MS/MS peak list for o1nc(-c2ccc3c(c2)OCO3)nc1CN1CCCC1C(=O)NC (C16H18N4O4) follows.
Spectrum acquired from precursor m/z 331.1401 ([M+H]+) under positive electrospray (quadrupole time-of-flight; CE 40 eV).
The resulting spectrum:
- intense [>30%]: 70.0662 [C4H8N+] / 141.1030 [C7H13N2O+] / 175.0512 [C9H7N2O2+]
- moderate [5-30%]: 82.0658 [C5H8N+] / 186.1040 [C11H12N3+]
- faint [<5%]: 97.0772 [C5H9N2+] / 145.0405 [C8H5N2O+] / 148.0404 / 185.0718 [C11H9N2O+] / 214.0979 [C12H12N3O+] / 215.0817 [C12H11N2O2+] / 244.1085 [C13H14N3O2+]
